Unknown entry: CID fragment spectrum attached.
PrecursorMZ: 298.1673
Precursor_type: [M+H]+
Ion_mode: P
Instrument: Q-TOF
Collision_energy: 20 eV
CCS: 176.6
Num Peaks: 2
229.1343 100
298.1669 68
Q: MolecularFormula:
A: C16H19N5O
Q: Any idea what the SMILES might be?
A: N#Cc1ccc(OCCN2CCCCC2c2nnc[nH]2)cc1
